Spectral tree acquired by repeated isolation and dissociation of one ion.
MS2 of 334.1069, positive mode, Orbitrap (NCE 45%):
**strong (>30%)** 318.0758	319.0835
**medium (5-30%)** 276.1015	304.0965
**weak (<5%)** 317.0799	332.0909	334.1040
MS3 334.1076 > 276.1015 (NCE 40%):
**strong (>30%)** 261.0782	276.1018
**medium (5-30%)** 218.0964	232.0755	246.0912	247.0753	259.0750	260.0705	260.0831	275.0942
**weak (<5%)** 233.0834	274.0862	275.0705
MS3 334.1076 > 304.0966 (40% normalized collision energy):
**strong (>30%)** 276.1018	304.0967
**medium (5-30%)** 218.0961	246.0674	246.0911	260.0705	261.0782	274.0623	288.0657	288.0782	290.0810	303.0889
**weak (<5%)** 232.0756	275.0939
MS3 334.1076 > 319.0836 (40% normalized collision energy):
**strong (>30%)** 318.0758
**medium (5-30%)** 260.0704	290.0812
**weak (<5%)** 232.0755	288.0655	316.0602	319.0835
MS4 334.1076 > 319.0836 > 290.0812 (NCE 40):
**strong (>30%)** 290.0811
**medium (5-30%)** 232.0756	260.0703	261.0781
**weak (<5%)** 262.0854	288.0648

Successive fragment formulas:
C20H16NO4+ -(C2H2O2)-> C18H14NO2+
C20H16NO4+ -(CH2O)-> C19H14NO3+
C20H16NO4+ -(CH3)-> C19H13NO4+ -(CHO)-> C18H12NO3+
adduct	[M+H]+
formula	C20H15NO4
np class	Alkaloids / Tyrosine alkaloids
smiles	CN1Cc2c(ccc3c2OCO3)-c2ccc3cc4c(cc3c21)OCO4
name	Dihydrosanguinarine
reported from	Chelidonium majus, Papaver somniferum, Papaver bracteatum, Eschscholzia californica, among others
